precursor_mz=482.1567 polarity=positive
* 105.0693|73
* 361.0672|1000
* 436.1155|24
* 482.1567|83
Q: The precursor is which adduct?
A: [M+H]+
Q: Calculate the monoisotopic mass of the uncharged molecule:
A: 481.1494
Q: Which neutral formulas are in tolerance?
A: C25H27N3O3S2 (+0.1 ppm), C23H18F3N7O2 (+4.2 ppm), C22H26ClF2N5OS (-4.2 ppm); 152 CHNOPSFCl formulas within 5 ppm
Q: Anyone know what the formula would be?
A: C25H27N3O3S2
Q: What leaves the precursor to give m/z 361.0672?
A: C8H11N
Q: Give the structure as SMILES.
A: CCOCCCn1c(SCC(=O)NCc2ccc(C)cc2)nc2c(sc3ccccc32)c1=O
Q: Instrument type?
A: Orbitrap ID-X
Q: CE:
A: NCE 20%
